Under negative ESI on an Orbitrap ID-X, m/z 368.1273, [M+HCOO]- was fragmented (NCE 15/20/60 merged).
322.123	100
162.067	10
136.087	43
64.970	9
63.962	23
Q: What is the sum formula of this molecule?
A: C15H21N3O3S
Q: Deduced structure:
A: Cc1c(NC(=O)C2CC23CCS(=O)(=O)CC3)n[nH]c1C1CC1
